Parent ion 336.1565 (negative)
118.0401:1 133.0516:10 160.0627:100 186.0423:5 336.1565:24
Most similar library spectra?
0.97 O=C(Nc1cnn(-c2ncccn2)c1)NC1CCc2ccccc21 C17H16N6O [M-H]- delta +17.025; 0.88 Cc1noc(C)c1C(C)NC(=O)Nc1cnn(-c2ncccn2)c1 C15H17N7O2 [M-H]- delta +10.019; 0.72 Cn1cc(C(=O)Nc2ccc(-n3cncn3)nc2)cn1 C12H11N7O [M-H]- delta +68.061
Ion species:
[M-H]-
Molecular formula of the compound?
C17H19N7O
Fragmentation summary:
186.0423 C8H4N5O-; 160.0627 C7H6N5-
Annotated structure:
CN(C)c1cccc(CNC(=O)Nc2cnn(-c3ncccn3)c2)c1
Which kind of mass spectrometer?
Bruker timsTOF Pro 2
Energy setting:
20/40/60 eV combined
Collision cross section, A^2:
189.2
